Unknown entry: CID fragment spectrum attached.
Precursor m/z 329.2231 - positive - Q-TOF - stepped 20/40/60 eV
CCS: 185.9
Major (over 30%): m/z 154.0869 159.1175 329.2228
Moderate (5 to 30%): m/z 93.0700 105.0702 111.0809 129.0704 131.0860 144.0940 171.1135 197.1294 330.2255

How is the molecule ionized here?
[M+H]+
Top-ranked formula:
C20H28N2O2
Putative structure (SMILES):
Cc1cccc(C2CC2C(C)NC(=O)N2CCC3(CCOC3)C2)c1
